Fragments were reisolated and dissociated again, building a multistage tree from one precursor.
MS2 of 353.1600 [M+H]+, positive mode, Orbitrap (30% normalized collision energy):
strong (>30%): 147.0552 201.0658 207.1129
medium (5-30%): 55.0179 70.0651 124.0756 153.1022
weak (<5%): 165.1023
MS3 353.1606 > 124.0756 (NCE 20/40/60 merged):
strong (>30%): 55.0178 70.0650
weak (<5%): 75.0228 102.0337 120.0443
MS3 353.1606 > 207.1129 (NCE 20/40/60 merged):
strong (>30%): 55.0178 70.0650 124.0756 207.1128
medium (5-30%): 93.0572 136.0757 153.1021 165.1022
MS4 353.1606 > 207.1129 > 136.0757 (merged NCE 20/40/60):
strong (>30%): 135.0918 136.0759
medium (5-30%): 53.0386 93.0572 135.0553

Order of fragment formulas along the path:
C19H21N4O3+ -(C12H11N3O2)-> C7H10NO+
C19H21N4O3+ -(C8H6N2O)-> C11H15N2O2+ -(C3H5NO)-> C8H10NO+
Provide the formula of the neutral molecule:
C19H20N4O3
Proposed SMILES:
Cc1cc(C2CCCN2C(=O)CCn2cnc3ccccc3c2=O)no1
Chemical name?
3-{3-[2-(5-methyl-1,2-oxazol-3-yl)pyrrolidin-1-yl]-3-oxopropyl}-3,4-dihydroquinazolin-4-one
